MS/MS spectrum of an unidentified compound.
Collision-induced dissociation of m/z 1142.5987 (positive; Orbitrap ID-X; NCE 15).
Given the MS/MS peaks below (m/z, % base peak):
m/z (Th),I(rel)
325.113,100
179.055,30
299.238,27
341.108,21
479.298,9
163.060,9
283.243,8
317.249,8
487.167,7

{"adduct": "[M+NH4]+", "formula": "C53H88O25", "groups": "alcohol; methoxy; glycoside; steroid-type tetracycle", "smiles": "COC1CC(OC2CCC3(C)C(=CCC4C3CCC3(C)C(C(C)O)CCC43O)C2)OC(C)C1OC1OC(C)C(OC2OC(COC3OC(COC4OC(CO)C(O)C(O)C4O)C(O)C(O)C3O)C(O)C(O)C2O)C(OC)C1O"}
